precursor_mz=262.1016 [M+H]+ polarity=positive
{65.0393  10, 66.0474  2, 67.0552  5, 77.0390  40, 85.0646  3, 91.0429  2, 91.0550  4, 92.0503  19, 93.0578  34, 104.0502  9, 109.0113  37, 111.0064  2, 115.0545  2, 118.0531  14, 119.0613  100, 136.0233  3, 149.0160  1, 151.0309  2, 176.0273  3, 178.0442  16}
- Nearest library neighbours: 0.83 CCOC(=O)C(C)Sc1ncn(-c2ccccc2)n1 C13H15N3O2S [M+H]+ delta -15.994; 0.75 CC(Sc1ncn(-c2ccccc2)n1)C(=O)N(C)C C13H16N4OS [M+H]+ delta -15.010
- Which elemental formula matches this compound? C13H15N3OS
- Interpreted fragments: 178.0442 C8H8N3S+; 85.0646 C5H9O+; 77.0390 C6H5+; 67.0552 C5H7+; 65.0393 C5H5+
- Key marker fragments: 77.0390 = phenyl
- 2D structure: c1ccc(-n2cnnc2SCC2CCCO2)cc1
- Instrument: Bruker timsTOF Pro 2
- Which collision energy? 60 eV
- CCS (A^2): 156.0
